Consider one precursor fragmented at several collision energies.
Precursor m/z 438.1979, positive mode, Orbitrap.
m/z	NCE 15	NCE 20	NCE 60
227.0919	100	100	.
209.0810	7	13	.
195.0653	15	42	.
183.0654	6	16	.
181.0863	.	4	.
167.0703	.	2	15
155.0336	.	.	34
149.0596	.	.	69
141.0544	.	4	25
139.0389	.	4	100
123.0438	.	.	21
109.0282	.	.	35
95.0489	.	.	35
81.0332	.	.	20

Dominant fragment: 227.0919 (C11H15O5+) at low energy, 139.0389 (C7H7O3+) at high energy.
adduct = [M+NH4]+
fragments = 227.0919 C11H15O5+, 209.0810 C11H13O4+, 195.0653 C10H11O4+, 183.0654 C9H11O4+, 167.0703 C9H11O3+, 155.0336 C7H7O4+, 149.0596 C9H9O2+, 141.0544 C7H9O3+
formula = C18H28O11
class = Carbohydrates and carbohydrate conjugates
smiles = COC(=O)C1=COC(OC2OC(CO)C(O)C(O)C2O)C2C(C)OC(OC)CC12
reported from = Cornus officinalis, Sarracenia purpurea, Sarracenia alata
